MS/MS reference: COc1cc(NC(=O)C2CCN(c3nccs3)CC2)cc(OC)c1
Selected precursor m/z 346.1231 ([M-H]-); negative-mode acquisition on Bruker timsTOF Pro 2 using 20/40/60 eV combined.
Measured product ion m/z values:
94.031  36 / 97.995  102 / 99.003  122 / 122.025  44 / 137.049  284 / 149.011  107 / 152.072  430 / 164.035  96 / 193.044  61 / 346.124  999
